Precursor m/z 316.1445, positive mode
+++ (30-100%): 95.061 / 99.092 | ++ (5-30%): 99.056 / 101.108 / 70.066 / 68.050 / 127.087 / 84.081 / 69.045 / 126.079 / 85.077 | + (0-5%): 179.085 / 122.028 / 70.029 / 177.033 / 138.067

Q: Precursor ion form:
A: [M+H]+
Q: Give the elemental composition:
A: C12H21N5O3S
Q: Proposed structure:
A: C1CCN(S(C)(=O)=O)CCN1C(=O)NC(C)c1cn[nH]c1
Q: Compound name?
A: 4-methanesulfonyl-N-[1-(1H-pyrazol-4-yl)ethyl]-1,4-diazepane-1-carboxamide
Q: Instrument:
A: Bruker timsTOF Pro 2
Q: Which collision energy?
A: 60 eV
Q: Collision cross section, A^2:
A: 165.3
